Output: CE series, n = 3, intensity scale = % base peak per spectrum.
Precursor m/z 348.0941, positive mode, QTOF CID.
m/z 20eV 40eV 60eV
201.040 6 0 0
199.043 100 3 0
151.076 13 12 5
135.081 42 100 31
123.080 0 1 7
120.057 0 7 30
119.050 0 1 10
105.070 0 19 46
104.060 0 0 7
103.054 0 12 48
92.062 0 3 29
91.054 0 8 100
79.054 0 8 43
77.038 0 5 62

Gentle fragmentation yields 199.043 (C9H11O3S+) as the main ion, while stronger fragmentation makes 91.054 (C7H7+) the main ion.
adduct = [M+H]+
fragments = 199.043 C9H11O3S+; 135.081 C9H11O+; 120.057 C8H8O+; 119.050 C8H7O+; 105.070 C8H9+; 103.054 C8H7+; 92.062 C7H8+; 91.054 C7H7+
formula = C14H21NO5S2
smiles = CS(=O)(=O)C1(CNS(=O)(=O)c2cc(C)c(OC)cc2C)CC1
